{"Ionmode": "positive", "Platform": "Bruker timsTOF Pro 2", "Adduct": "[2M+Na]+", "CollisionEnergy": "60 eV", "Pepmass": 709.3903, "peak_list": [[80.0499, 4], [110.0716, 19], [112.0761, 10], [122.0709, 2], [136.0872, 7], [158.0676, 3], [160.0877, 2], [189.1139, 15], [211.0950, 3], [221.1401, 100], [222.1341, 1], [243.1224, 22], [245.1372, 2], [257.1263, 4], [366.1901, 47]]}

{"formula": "C18H25N5O2", "fragments": "366.1901 C18H25N5NaO2+, 243.1224 C11H16N4NaO+, 221.1401 C11H17N4O+", "groups": "methoxy, tertiary amine, pyrrolidine", "smiles": "COC1CC(c2nnc3n2CCC3)N(Cc2noc3c2CCCC3)C1"}
